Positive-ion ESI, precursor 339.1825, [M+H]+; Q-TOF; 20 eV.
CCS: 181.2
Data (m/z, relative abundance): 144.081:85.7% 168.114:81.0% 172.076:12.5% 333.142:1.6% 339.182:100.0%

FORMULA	C19H22N4O2
SMILES	Cc1nc(C2CCCN(C(=O)Cc3cn(C)c4ccccc34)C2)no1
